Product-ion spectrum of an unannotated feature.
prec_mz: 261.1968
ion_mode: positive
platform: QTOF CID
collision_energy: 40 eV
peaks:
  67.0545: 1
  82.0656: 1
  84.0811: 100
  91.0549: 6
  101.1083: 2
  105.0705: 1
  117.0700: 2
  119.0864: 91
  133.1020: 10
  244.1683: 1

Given [M+H]+, one obtains M = 261.1968 - 1.0073 = 260.1895 Da.
We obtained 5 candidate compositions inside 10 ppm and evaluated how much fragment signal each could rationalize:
C13H25FN2O2 -1.9 ppm, 48%
C16H24N2O +2.5 ppm, 100%
C14H29O2P -3.8 ppm, 1%
C15H29ClO -4.5 ppm, 0%
C9H21FN8 +8.5 ppm, 53%
In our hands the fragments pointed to C16H24N2O: +2.5 ppm, RDBE 6.
Interpreting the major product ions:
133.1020 C10H13+, loss of C6H12N2O
119.0864 C9H11+, loss of C7H14N2O
91.0549 C7H7+, loss of C9H18N2O; benzyl/tropylium
84.0811 C5H10N+, loss of C11H15NO; tetrahydropyridinium (piperidine type)
These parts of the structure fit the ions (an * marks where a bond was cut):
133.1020 *CCc1ccc(C)cc1C
119.0864 *Cc1ccc(C)cc1C
84.0811 *C1CCCNC1
Result: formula C16H24N2O, SMILES Cc1ccc(CCC(=O)NC2CCCNC2)c(C)c1
